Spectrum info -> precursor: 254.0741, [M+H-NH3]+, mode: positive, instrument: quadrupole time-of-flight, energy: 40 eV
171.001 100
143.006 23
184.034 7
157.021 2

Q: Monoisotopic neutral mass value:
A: 270.0935
Q: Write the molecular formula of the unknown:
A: C13H16ClFN2O
Q: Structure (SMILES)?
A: Cc1cc(C(=O)N2CCCC2CN)c(Cl)cc1F
